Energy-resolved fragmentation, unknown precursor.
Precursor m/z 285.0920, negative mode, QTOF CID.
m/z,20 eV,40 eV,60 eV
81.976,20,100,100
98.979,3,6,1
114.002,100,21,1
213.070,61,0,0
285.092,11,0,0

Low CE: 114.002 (C4H4NOS-) most intense. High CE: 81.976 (C3NS-) most intense.
Q: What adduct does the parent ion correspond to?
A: [M-H]-
Q: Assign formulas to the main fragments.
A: 213.070 C9H13N2O2S-; 114.002 C4H4NOS-; 81.976 C3NS-
Q: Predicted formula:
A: C12H18N2O4S
Q: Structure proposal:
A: COc1cc(C(=O)N(CCC(=O)O)CC(C)C)sn1
